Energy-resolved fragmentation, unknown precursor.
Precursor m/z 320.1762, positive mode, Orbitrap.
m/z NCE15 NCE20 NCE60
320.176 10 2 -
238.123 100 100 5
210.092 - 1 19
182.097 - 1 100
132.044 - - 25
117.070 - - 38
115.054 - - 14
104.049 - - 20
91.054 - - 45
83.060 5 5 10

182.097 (C13H12N+) becomes the base peak at high energy, while 238.123 (C16H16NO+) holds that role at low energy.
- Precursor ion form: [M+H]+
- Formula: C20H21N3O
- Compound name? Imidafenacin
- Molecular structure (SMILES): Cc1nccn1CCC(C(N)=O)(c1ccccc1)c1ccccc1
